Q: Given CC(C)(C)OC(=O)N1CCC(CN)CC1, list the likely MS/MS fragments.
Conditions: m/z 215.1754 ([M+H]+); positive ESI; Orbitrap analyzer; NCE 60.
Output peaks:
```
(41.039,4)
(42.034,4)
(44.050,17)
(55.054,3)
(56.050,21)
(57.070,8)
(69.057,2)
(69.070,13)
(70.065,8)
(74.024,3)
(79.054,2)
(81.070,5)
(88.039,13)
(98.097,100)
(142.087,47)
```
